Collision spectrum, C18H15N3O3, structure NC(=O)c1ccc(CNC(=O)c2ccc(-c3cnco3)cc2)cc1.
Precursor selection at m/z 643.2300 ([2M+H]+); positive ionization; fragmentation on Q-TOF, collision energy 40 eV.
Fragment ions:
- ABUNDANT (30-100%): 305.093 [C18H13N2O3+]; 322.118 [C18H16N3O3+]
- LESS ABUNDANT (5-30%): 134.061 [C8H8NO+]; 172.042
- LOW ABUNDANCE (0-5%): 106.065 [C7H8N+]
